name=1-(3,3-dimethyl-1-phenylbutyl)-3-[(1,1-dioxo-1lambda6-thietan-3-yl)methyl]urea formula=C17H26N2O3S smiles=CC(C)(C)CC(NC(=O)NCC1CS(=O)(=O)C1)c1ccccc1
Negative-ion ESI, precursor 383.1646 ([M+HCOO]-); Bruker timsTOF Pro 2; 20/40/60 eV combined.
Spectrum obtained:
LARGE [30-100%]: 337.159 [C17H25N2O3S-]. MEDIUM [5-30%]: 134.028 [C4H8NO2S-] / 219.150 [C13H19N2O-] / 383.165 / 273.197 [C17H25N2O-] / 202.124 [C13H16NO-]. SMALL [0-5%]: 307.149 [C16H23N2O2S-].
Collision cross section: 205.4
